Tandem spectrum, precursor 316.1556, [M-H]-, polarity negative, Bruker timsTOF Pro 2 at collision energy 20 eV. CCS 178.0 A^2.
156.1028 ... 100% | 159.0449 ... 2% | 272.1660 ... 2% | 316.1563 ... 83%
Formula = C18H23NO4
Rdbe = 8
Smiles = O=C(O)CCC1CCCN(C(=O)C2CCOc3ccccc32)C1
